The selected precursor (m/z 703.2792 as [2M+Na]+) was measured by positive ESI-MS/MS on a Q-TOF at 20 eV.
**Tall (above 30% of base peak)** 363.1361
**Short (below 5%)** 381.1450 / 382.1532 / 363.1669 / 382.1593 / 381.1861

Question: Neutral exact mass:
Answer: 340.1457
Question: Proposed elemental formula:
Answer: C16H24N2O4S
Question: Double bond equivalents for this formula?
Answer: 6
